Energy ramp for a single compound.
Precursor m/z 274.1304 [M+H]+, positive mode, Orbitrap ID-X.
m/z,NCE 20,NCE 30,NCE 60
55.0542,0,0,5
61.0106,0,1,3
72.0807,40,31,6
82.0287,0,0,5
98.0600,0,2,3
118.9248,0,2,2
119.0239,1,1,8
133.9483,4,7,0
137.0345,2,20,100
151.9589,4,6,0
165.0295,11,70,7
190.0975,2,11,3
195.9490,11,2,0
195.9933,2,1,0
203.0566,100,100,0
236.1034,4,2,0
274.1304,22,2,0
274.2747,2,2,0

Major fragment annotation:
203.0566 C9H7N4O2+; 190.0975 C10H12N3O+; 72.0807 C4H10N+
Write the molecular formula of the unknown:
C13H15N5O2
Best-matching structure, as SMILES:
Cc1noc(-c2ccc(NC(=O)N3CCCC3)cn2)n1
